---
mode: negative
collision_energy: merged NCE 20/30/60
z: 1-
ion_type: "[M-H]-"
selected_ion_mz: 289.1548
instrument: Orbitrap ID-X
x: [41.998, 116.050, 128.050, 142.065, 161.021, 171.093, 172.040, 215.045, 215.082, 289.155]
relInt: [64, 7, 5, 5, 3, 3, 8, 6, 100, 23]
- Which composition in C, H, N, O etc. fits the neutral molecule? C16H22N2O3
- What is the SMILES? CC(C)(C)OC(=O)NC(CO)Cc1c[nH]c2ccccc12
- Name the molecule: Boc-d-tryptophanol
